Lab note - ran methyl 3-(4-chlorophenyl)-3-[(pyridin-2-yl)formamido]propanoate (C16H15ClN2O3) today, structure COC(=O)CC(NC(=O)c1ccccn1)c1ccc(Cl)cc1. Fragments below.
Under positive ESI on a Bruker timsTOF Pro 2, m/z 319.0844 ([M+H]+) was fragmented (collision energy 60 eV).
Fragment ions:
91.054|1000(C7H7+) 155.026|659(C8H8ClO+) 78.034|511(C5H4N+) 138.995|356 125.015|191(C7H6Cl+) 111.000|58(C6H4Cl+) 106.029|57(C6H4NO+) 102.047|46(C8H6+) 65.038|33
CCS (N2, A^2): 176.0
